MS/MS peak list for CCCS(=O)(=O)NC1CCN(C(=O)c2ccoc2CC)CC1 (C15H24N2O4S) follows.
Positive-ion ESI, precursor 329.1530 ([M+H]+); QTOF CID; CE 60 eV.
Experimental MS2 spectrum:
123.045 100 [C7H7O2+], 108.021 30 [C6H4O2+], 80.026 13 [C5H4O+], 95.049 11 [C6H7O+], 67.054 10 [C5H7+], 65.039 3 [C5H5+]
